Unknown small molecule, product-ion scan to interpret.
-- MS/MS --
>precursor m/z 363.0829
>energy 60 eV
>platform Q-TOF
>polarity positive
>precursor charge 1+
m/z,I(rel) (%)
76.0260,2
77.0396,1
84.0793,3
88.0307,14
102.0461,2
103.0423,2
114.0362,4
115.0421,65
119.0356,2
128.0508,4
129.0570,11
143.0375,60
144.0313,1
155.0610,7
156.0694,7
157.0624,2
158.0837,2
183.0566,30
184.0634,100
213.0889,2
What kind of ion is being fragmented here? [M+H]+. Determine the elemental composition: C16H19BrN4O. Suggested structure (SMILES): Cc1cc(C(=O)N2CCC(CN)C2)nn1-c1ccc(Br)cc1.
